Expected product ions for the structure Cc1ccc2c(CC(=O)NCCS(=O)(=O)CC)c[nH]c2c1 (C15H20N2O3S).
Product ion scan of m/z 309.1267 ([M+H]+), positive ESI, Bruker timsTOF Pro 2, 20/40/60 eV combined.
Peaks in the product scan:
Dominant (over 30%):
144.081
Intermediate (5 to 30%):
138.059,143.073
Minor (up to 5%):
115.055,142.065,91.054
Ion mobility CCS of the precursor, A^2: 172.0
